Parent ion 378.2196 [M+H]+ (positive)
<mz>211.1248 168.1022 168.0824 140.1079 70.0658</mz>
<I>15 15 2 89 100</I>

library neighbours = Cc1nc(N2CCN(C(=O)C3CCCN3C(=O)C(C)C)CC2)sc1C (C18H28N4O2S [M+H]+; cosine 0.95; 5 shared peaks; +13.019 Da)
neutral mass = 377.2115
formula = C20H28FN3O3
fragments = 211.1248 C11H16FN2O+; 168.1022 C9H14NO2+; 140.1079 C8H14NO+; 70.0658 C4H8N+
rdbe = 8
smiles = O(C)c1cc(F)ccc1N1CCN(C(=O)C2CCCN2C(=O)C(C)C)CC1
name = 1-{2-[4-(4-fluoro-2-methoxyphenyl)piperazine-1-carbonyl]pyrrolidin-1-yl}-2-methylpropan-1-one
instrument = Bruker timsTOF Pro 2
collision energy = 40 eV
ccs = 185.5
